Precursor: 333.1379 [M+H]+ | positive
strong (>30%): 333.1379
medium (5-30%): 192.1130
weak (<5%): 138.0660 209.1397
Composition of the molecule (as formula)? C16H20N4O2S. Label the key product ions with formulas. 192.1130 C10H14N3O+, 138.0660 C6H8N3O+. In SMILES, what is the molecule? C1CN(c2nc(=O)cc(C)[nH]2)CCC1NC(=O)Cc1cccs1. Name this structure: N-(1-(4-methyl-6-oxo-1,6-dihydropyrimidin-2-yl)piperidin-4-yl)-2-(thiophen-2-yl)acetamide. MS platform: Orbitrap ID-X. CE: NCE 20.
